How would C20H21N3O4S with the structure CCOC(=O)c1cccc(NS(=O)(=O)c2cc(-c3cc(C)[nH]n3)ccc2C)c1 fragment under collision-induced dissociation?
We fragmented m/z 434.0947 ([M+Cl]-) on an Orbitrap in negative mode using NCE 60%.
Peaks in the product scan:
	91.042; 34
	92.050; 30
	135.032; 21
	163.063; 32
	164.070; 93
	170.084; 100
	185.071; 33
	188.040; 37
	217.042; 75
	260.117; 53
	262.133; 66
	326.095; 26
